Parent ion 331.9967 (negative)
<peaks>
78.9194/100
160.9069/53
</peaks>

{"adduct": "[M-H]-", "formula": "C12H16BrNO3S", "diagnostic_ions": "78.9194 = bromide", "groups": "carboxylic acid; amide; thiophene; aryl bromide", "smiles": "CC(C)CN(CCC(=O)O)C(=O)c1cc(Br)cs1", "name": "3-[1-(4-bromothiophen-2-yl)-N-(2-methylpropyl)formamido]propanoic acid", "instrument": "Bruker timsTOF Pro 2", "collision_energy": "60 eV", "ccs": "171.6"}
